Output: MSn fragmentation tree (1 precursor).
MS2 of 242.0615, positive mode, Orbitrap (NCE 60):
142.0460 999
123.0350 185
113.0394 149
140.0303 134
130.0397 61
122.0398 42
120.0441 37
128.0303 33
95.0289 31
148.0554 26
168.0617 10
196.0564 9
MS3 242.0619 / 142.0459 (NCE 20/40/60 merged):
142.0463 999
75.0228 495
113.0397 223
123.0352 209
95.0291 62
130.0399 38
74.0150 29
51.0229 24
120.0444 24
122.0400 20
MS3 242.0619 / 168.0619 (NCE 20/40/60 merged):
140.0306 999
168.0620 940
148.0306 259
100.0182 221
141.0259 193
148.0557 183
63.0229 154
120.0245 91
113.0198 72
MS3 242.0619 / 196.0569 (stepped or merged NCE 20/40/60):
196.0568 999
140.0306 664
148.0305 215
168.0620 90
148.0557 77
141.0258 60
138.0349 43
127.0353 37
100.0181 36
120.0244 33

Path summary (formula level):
C11H10F2NO3+, minus C4H4O3 gives C7H6F2N+
C11H10F2NO3+, minus C2H2O3 gives C9H8F2N+
C11H10F2NO3+, minus CH2O2 gives C10H8F2NO+
adduct	[M+H]+
formula	C11H9F2NO3
smiles	O=C(O)C1CC(=O)N(c2c(F)cccc2F)C1
